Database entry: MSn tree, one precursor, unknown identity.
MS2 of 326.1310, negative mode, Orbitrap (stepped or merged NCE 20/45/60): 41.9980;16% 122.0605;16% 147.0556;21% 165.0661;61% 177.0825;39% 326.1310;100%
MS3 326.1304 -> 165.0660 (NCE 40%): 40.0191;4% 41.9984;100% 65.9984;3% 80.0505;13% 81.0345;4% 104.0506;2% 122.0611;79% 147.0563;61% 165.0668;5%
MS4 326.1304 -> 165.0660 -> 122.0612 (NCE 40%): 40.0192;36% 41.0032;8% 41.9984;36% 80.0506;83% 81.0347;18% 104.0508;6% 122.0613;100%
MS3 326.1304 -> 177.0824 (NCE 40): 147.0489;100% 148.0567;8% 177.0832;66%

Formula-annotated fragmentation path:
C18H17FN3O2- -(C10H8FN)-> C8H9N2O2- -(CHNO)-> C7H8NO-
C18H17FN3O2- -(C8H7NO2)-> C10H10FN2-
ADDUCT	[M-H]-
FORMULA	C18H18FN3O2
SMILES	Cc1cc(C)c(C(=O)NCCc2c[nH]c3ccc(F)cc23)c(=O)[nH]1
